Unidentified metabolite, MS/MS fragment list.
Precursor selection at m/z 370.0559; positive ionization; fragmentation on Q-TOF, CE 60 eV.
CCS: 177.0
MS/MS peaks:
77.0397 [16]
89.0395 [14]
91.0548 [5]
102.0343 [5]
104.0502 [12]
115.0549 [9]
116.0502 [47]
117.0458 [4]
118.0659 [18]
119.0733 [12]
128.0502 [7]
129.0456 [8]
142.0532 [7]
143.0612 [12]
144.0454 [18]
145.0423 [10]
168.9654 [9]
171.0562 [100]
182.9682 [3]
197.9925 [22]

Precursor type [M+H]+; M(neutral) = 370.0559 - 1.0073 = 369.0486 Da.
The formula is C18H16BrN3O (+2.6 ppm, RDBE 12).
Fragment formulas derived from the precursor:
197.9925 C8H9BrN+, loss of C10H8N2O
171.0562 C10H7N2O+, loss of C8H10BrN
144.0454 C9H6NO+, loss of C9H11BrN2
118.0659 C8H8N+, loss of C10H9BrN2O
116.0502 C8H6N+, loss of C10H11BrN2O
Candidate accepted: Cc1cc(Br)ccc1N(C)C(=O)c1cnn(-c2ccccc2)c1, C18H16BrN3O.
